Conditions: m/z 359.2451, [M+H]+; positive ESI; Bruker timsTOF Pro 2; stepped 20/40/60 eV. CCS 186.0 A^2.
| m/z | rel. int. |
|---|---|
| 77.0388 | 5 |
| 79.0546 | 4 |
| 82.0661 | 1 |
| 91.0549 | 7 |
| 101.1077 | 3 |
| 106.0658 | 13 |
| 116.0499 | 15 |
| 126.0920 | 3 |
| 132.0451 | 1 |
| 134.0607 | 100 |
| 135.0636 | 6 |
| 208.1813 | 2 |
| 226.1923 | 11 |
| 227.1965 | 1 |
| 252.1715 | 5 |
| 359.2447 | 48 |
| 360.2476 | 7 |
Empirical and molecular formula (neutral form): C20H30N4O2
Deduced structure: CNc1ccccc1C(=O)N1CCC(CC(=O)N2CCN(C)CC2)CC1
